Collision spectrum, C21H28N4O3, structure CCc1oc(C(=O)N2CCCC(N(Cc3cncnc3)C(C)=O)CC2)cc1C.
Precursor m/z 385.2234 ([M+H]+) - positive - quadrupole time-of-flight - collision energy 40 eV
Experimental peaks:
81.070 / 2.6; 93.045 / 3.7;
137.060 / 100.0; 205.109 / 3.8;
234.150 / 5.6; 275.151 / 5.0
Collision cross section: 196.1
